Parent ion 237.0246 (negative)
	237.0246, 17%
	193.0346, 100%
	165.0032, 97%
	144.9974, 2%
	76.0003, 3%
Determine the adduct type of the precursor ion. [M-H]-. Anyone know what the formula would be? C8H9ClF2N2O2. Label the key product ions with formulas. 193.0346 C7H8ClF2N2-; 165.0032 C5H4ClF2N2-. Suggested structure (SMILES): C(C)(C(=O)O)n1nc(C(F)F)c(Cl)c1C. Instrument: Orbitrap ID-X. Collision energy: NCE 20%.
